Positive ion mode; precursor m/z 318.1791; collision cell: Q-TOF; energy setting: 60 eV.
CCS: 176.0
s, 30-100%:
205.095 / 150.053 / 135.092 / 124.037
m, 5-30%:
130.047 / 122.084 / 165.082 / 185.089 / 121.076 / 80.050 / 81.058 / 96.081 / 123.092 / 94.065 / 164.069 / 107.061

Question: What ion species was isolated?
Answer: [M+H]+
Question: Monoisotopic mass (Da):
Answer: 317.1715
Question: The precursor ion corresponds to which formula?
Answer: C15H23F3N3O+
Question: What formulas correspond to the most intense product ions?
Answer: 205.095 C9H12F3N2+; 185.089 C9H11F2N2+; 165.082 C9H10FN2+; 135.092 C8H11N2+; 122.084 C7H10N2+; 121.076 C7H9N2+; 81.058 C5H7N+; 80.050 C5H6N+
Question: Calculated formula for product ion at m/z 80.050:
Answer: C5H6N+
Question: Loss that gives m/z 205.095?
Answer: C6H11NO
Question: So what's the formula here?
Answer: C15H22F3N3O
Question: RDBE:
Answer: 5
Question: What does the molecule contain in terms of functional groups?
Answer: amide, pyrazole, trifluoromethyl
Question: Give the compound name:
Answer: 2-[3,5-dimethyl-1-(2,2,2-trifluoroethyl)-1H-pyrazol-4-yl]-N-(3-methylbut-3-en-1-yl)propanamide
Question: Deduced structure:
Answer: C=C(C)CCNC(=O)C(C)c1c(C)nn(CC(F)(F)F)c1C
